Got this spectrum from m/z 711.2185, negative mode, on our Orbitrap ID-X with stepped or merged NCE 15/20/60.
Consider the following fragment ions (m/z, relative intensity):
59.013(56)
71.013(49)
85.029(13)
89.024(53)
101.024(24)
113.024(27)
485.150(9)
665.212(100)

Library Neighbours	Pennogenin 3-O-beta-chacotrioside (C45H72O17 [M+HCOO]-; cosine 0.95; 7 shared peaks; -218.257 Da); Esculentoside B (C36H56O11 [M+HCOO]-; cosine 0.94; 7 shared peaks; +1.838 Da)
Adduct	[M+HCOO]-
Formula	C24H42O21
Class	Carbohydrates and carbohydrate conjugates
Name	Nystose
Smiles	OCC1OC(OC2(COC3(COC4(CO)OC(CO)C(O)C4O)OC(CO)C(O)C3O)OC(CO)C(O)C2O)C(O)C(O)C1O
Main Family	Asteraceae
